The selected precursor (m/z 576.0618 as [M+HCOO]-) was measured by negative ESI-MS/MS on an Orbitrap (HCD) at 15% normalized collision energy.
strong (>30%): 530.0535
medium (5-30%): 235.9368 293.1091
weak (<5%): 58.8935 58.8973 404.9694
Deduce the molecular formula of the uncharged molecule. C21H21F3IN3O2
Annotate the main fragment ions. 530.0535 C21H20F3IN3O2-; 235.9368 C6H4FIN-
Neutral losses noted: CH2O2 (formic acid from the adduct) to 530.0535
What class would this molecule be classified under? Benzene and substituted derivatives / Benzoic acids and derivatives
Groups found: amide; alcohol; secondary amine; aniline nitrogen; benzene ring; piperidine; aryl fluoride
Structure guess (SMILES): O=C(c1ccc(F)c(F)c1Nc1ccc(I)cc1F)N1CC(O)(C2CCCCN2)C1
Name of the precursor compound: Cobimetinib
